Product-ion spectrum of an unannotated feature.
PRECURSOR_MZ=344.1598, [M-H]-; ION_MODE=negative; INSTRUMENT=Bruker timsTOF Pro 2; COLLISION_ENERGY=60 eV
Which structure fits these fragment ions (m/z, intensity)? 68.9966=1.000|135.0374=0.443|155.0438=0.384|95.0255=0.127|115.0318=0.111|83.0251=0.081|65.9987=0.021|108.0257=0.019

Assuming [M-H]-, what neutral mass results? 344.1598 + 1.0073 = 345.1671 Da.
48 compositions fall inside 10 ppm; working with C16H22F3N3O2 (+1.9 ppm; RDBE 6).
Sub-formulas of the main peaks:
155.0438 C4H6F3N2O-, loss of C12H15NO
135.0374 C4H5F2N2O-, loss of C12H16FNO
115.0318 C4H4FN2O-, loss of C12H17F2NO
95.0255 C4H3N2O-, loss of C12H18F3NO
83.0251 C3H3N2O-, loss of C13H18F3NO
68.9966 CF3-, loss of C15H21N3O2
Give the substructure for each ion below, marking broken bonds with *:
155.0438 *NCC(=O)NCC(F)(F)F
68.9966 *C(F)(F)F
Our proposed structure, Cc1cccc(C(C)(C)CNC(=O)NCC(=O)NCC(F)(F)F)c1, matches the formula C16H22F3N3O2.
